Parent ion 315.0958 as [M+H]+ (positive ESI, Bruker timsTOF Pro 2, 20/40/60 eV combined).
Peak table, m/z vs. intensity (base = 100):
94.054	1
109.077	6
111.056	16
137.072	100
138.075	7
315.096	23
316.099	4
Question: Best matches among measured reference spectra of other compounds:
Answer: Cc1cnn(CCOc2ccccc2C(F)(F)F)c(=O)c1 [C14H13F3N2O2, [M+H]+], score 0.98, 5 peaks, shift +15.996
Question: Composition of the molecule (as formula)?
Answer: C14H13F3N2O3
Question: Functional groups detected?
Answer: benzene ring; trifluoromethyl
Question: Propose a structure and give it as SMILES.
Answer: Cc1cnn(CCOc2ccc(OC(F)(F)F)cc2)c(=O)c1
